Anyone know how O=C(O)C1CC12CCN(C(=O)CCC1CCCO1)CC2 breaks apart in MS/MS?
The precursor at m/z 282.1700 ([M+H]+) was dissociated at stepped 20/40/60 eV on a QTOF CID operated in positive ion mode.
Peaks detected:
| m/z | abundance % | label |
| ----- | ----- | ----- |
| 282.1705 | 100 | C15H24NO4+ |
| 264.1600 | 6 | C15H22NO3+ |
| 156.1029 | 16 | C8H14NO2+ |
| 138.0924 | 13 | C8H12NO+ |
| 136.0766 | 3 | C8H10NO+ |
| 127.0760 | 28 | C7H11O2+ |
| 110.0974 | 3 | C7H12N+ |
| 109.0654 | 6 | C7H9O+ |
| 93.0705 | 4 | C7H9+ |
| 91.0546 | 3 | C7H7+ |
| 85.0289 | 6 | C4H5O2+ |
| 81.0705 | 7 | C6H9+ |
| 79.0549 | 4 | C6H7+ |
| 77.0396 | 4 | C6H5+ |
Collision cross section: 167.7
